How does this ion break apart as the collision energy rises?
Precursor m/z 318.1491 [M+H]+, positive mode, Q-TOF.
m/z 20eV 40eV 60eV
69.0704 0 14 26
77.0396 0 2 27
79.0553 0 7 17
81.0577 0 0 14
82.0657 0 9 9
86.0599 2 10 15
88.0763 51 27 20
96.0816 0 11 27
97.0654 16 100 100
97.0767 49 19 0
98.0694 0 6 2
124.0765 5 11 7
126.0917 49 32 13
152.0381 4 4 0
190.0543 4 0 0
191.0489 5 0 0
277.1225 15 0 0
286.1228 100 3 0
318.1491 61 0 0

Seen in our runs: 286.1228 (C12H20N3O3S+) tops the low-energy scan, 97.0654 (C6H9O+) tops the high-energy scan.
FRAGMENTS: 286.1228 C12H20N3O3S+; 277.1225 C11H21N2O4S+; 126.0917 C7H12NO+; 124.0765 C7H10NO+; 97.0767 C5H9N2+; 97.0654 C6H9O+; 96.0816 C6H10N+; 88.0763 C4H10NO+
FORMULA: C13H23N3O4S
SMILES: N1(S(=O)(=O)N(CCC#N)CCOC)CCC2(CCOC2)C1
